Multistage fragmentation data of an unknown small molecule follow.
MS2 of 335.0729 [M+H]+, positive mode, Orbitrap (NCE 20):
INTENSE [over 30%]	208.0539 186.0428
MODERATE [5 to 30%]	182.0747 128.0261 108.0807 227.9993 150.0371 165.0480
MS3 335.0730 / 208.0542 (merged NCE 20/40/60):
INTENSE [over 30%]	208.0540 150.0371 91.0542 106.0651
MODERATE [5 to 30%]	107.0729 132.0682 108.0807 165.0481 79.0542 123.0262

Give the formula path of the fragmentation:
C15H16ClN4OS+, minus C6H6ClN gives C9H10N3OS+
Which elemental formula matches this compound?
C15H15ClN4OS
SMILES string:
c1cc(NC(=S)NNC(=O)Nc2ccc(Cl)cc2)ccc1C
